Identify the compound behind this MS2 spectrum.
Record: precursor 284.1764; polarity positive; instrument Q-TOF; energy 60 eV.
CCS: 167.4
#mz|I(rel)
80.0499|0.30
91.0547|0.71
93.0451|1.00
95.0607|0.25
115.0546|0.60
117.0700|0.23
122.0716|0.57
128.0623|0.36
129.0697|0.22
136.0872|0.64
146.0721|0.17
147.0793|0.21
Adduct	[M+H]+
Formula	C17H21N3O
Smiles	C(O)C1CN(c2nccc(C)n2)CCC1c1ccccc1
